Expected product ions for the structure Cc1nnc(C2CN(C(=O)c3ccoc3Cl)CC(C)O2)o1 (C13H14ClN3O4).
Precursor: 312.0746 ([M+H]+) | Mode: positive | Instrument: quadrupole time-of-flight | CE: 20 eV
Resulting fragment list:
over 30%: 128.9744 [C5H2ClO2+], 186.0323 [C8H9ClNO2+], 312.0753 [C13H15ClN3O4+]
5 to 30%: 182.0933 [C8H12N3O2+], 228.0428 [C10H11ClNO3+], 270.0648 [C11H13ClN3O3+]
up to 5%: 127.0507 [C5H7N2O2+]
